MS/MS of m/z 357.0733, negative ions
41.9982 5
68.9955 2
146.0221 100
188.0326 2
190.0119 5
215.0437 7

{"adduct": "[M+Cl]-", "formula": "C15H13F3N4O", "fragments": "215.0437 C9H6F3N2O-; 146.0221 C6H3F3N-; 41.9982 CNO-", "diagnostic_ions": "41.9982 = cyanate", "smiles": "O=C(NC1CN(c2ccccn2)C1)c1ccc(C(F)(F)F)nc1", "instrument": "Orbitrap ID-X", "collision_energy": "60% (normalized)"}
